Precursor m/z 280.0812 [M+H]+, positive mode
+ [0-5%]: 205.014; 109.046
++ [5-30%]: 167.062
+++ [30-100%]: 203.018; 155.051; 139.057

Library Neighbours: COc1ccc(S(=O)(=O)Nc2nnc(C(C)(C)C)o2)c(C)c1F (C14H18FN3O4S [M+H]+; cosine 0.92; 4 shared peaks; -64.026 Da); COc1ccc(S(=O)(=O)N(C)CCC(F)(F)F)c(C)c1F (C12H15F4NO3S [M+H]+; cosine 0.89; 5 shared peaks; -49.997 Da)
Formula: C11H15F2NO3S
Precursor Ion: C11H16F2NO3S+
Smiles: COc1ccc(S(=O)(=O)NCCCF)c(C)c1F
Instrument: Bruker timsTOF Pro 2
Collision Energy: 20 eV
Ccs: 155.2
